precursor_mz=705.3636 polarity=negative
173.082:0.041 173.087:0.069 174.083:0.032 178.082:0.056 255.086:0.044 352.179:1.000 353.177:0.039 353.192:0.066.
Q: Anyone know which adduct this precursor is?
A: [2M-H]-
Q: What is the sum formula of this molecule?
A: C19H23N5O2
Q: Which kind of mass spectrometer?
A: Bruker timsTOF Pro 2
Q: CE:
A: 60 eV
Q: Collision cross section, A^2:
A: 263.9
